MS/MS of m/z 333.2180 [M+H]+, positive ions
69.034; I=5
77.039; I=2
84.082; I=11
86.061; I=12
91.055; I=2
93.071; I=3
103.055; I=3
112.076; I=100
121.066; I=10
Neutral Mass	332.2100
Formula	C19H28N2O3
Diagnostic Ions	91.055 = benzyl/tropylium, 77.039 = phenyl
Smiles	CC(C)Oc1ccc(CCNC(=O)CC(C)N2CCCC2=O)cc1
Instrument	Bruker timsTOF Pro 2
Collision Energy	60 eV
Ccs	179.9
